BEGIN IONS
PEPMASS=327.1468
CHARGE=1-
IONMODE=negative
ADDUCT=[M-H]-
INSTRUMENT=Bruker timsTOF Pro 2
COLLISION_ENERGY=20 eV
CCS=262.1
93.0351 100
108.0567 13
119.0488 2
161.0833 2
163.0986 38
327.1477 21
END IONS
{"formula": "C17H20N4O3", "smiles": "O=C(O)c1ccccc1OCCN1CCN(c2ncccn2)CC1"}
